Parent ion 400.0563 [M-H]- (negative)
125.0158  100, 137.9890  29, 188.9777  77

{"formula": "C16H20ClN3O3S2", "precursor_ion": "C16H19ClN3O3S2-", "fragments": "188.9777 C7H6ClO2S-; 125.0158 C7H6Cl-", "smiles": "CCN(CC)C(=O)Cc1csc(NS(=O)(=O)c2cccc(Cl)c2C)n1", "instrument": "Orbitrap ID-X", "collision_energy": "60% (normalized)"}
